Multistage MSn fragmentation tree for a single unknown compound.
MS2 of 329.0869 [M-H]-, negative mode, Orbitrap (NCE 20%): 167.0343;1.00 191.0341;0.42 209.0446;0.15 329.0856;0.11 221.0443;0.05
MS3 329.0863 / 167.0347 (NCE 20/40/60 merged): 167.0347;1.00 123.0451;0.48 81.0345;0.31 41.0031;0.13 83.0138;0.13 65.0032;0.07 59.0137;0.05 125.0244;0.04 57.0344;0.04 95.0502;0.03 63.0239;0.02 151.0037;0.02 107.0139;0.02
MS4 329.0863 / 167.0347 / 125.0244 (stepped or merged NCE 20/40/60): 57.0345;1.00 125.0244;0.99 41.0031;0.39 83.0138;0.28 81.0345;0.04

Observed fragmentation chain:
C14H17O9-, minus C6H10O5 gives C8H7O4-, minus C2H2O gives C6H5O3-
formula: C14H18O9
np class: Polyketides / Phloroglucinols / Acyl phloroglucinols
smiles: CC(=O)c1c(O)cc(OC2OC(CO)C(O)C(O)C2O)cc1O
name: Phloracetophenone 4'-O-glucoside
